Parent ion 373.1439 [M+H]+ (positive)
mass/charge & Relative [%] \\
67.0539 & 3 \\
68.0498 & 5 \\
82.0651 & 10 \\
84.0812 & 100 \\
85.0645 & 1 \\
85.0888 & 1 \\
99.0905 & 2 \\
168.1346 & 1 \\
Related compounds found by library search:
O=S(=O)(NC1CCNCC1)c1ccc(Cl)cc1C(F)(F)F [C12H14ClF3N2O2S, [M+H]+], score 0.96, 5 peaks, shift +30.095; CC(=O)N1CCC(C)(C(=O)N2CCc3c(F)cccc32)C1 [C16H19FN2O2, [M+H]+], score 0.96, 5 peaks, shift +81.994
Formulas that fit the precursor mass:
C14H29O7PS (-1.4 ppm), C16H24N2O6S (+3.0 ppm), C16H31Cl2O3P (-5.8 ppm); 106 CHNOPSFCl formulas within 10 ppm
Neutral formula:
C16H24N2O6S
Peak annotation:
84.0812 C5H10N+, 82.0651 C5H8N+, 68.0498 C4H6N+, 67.0539 C5H7+
Structure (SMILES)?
O=S(=O)(NC1CCN(C(=O)CC(C)C)CC1)c1cc(C(=O)OC)co1
Instrument:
Bruker timsTOF Pro 2
Which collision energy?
60 eV
CCS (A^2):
190.1
